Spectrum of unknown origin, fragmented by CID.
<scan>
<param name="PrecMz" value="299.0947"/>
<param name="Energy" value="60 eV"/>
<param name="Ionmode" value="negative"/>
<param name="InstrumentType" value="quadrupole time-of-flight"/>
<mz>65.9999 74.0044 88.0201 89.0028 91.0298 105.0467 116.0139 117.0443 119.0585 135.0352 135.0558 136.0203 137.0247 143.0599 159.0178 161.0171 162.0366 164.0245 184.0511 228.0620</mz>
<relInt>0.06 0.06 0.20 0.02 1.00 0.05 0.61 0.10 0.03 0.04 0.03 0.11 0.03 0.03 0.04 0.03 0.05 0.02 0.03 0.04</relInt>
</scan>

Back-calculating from [M-H]-, 299.0947 + 1.0073 yields a neutral mass of 300.1020 Da.
At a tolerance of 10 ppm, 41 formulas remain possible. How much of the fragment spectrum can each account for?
C15H13FN4O2 -0.9 ppm, 97%
C8H10F2N10O +4.2 ppm, 96%
C12H14F2N4O3 -4.7 ppm, 97%
C13H18FN2O3P -6.4 ppm, 98%
The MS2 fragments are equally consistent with C15H13FN4O2 and with C13H18FN2O3P; C15H13FN4O2 is the formula (-0.9 ppm, RDBE 11).
The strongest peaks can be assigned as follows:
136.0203 C7H3FNO-, loss of C8H9N3O
135.0558 C7H7N2O-, loss of C8H5FN2O
135.0352 C7H4FN2-, loss of C8H8N2O2
117.0443 C7H5N2-, loss of C8H7FN2O2
116.0139 C7H2NO-, loss of C8H10FN3O
91.0298 C5H3N2-, loss of C10H9FN2O2
This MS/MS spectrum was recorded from NC(=O)c1ccc(NC(=O)c2ccnc(C3CC3)n2)cc1F, which has the formula C15H13FN4O2.
